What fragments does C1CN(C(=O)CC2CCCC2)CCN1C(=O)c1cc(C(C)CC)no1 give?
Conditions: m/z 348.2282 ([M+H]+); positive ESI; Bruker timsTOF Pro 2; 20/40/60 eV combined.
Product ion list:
348.2287 <10.7> = C19H30N3O3+
238.1557 <100.0> = C12H20N3O2+
195.1132 <5.7> = C10H15N2O2+
182.0930 <8.3> = C8H12N3O2+
139.0505 <6.2> = C6H7N2O2+
124.0759 <2.6> = C7H10NO+
113.0714 <2.8> = C5H9N2O+
111.0808 <2.2> = C7H11O+
87.0917 <11.3> = C4H11N2+
83.0856 <14.1> = C6H11+
68.0132 <3.2> = C3H2NO+
